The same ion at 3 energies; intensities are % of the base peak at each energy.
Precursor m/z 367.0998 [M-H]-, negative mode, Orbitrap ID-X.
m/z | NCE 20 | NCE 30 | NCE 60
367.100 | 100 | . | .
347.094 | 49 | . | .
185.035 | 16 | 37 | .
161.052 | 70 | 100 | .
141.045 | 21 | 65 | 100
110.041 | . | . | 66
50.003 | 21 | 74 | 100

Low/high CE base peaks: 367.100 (C19H13F2N4O2-) / 50.003 (C3N-).
1. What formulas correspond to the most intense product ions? 347.094 C19H12FN4O2-, 185.035 C10H5N2O2-, 161.052 C9H6FN2-, 141.045 C9H5N2-, 110.041 C6H5FN-, 50.003 C3N-
2. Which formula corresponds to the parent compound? C19H14F2N4O2
3. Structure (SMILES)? C=CC(=O)Nc1cc(NC(=O)c2cnn(-c3ccccc3F)c2)ccc1F
